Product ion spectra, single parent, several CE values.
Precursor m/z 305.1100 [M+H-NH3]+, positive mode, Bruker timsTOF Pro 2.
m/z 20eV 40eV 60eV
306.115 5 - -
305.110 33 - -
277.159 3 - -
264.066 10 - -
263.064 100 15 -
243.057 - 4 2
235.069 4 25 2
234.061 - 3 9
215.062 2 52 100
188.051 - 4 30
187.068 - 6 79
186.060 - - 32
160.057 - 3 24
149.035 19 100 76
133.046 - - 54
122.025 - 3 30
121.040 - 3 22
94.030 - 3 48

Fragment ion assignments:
263.064 C13H9F2N2O2+; 235.069 C12H9F2N2O+; 187.068 C8H9F2N2O+; 186.060 C8H8F2N2O+; 149.035 C7H5N2O2+; 122.025 C6H4NO2+; 121.040 C6H5N2O+
Molecular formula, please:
C16H17F2N3O2
Give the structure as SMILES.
CCCOc1cncc(NC(=O)C(N)c2ccc(F)cc2F)c1
State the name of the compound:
2-amino-2-(2,4-difluorophenyl)-N-(5-propoxypyridin-3-yl)acetamide
